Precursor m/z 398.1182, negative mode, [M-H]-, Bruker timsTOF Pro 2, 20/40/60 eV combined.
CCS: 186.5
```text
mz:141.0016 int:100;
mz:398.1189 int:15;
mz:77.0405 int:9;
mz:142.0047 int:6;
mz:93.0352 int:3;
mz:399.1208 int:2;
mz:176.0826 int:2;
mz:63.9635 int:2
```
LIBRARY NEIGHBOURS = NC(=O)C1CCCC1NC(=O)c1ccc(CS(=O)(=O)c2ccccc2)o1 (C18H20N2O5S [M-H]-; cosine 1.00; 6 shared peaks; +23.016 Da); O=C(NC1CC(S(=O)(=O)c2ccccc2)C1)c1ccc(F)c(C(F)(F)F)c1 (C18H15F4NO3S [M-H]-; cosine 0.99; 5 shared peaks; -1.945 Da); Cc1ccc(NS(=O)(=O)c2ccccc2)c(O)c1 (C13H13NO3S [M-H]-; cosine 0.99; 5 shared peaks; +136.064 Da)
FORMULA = C20H21N3O4S
FRAGMENTS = 141.0016 C6H5O2S-, 93.0352 C6H5O-, 77.0405 C6H5-
GROUPS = amide; sulfone; benzene ring; piperidine; furan; imidazole
SMILES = O=C(c1ccc(CS(=O)(=O)c2ccccc2)o1)N1CCCCC1c1ncc[nH]1
